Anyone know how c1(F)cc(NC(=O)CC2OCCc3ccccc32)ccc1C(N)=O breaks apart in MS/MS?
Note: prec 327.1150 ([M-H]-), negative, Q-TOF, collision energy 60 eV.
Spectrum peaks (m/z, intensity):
peak_mz,relative abundance,ion
90.0346,13,C6H4N-
92.0132,20,
110.0405,100,C6H5FN-
121.0299,2,
135.0366,13,C7H4FN2-
150.0361,4,C8H5FNO-
153.0461,39,C10H5N2-
175.0262,2,
175.0311,5,C9H4FN2O-
193.0423,5,C9H6FN2O2-
